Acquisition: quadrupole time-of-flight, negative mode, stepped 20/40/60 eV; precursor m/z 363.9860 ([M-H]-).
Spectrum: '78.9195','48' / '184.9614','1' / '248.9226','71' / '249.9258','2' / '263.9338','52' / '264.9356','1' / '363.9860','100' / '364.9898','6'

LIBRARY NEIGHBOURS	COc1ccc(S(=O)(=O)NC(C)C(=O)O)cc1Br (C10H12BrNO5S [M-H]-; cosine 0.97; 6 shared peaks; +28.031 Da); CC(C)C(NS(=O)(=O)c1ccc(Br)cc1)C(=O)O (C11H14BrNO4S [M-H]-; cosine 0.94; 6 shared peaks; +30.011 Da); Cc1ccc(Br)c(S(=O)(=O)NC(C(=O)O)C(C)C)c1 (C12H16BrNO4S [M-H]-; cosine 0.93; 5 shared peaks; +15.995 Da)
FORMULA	C12H16BrNO5S
FRAGMENTS	263.9338 C7H7BrNO3S-; 248.9226 C7H6BrO3S-; 78.9195 Br-
GROUPS	carboxylic acid; methoxy; sulfonamide; benzene ring; aryl bromide
SMILES	COc1cc(Br)cc(S(=O)(=O)NC(C(=O)O)C(C)C)c1
NAME	(2S)-2-(3-bromo-5-methoxybenzenesulfonamido)-3-methylbutanoic acid
